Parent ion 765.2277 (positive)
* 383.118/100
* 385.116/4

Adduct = [2M+H]+
Formula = C19H18N4O3S
Instrument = Bruker timsTOF Pro 2
Collision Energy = 20 eV
Ccs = 256.4
